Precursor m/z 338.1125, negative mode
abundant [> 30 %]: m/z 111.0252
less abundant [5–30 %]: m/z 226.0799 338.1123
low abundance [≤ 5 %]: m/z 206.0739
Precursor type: [M-H]-
Candidate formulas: C16H16F3N3O2 (+0.9 ppm), C10H21N5O6S (-4.4 ppm), C16H19F2N3OS (-5.6 ppm), C11H19F2N5O3S (+6.2 ppm); 65 CHNOPSFCl formulas within 10 ppm
Determine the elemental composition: C16H16F3N3O2
Determine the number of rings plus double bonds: 9
Connectivity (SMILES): O=C(c1cc(C(F)F)[nH]n1)N1CCCC1COc1ccc(F)cc1
Library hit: 5-(difluoromethyl)-3-[(2S)-2-[(4-fluorophenoxy)methyl]pyrrolidine-1-carbonyl]-1H-pyrazole
Instrument: Bruker timsTOF Pro 2
Which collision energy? 20 eV
Collision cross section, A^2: 175.0
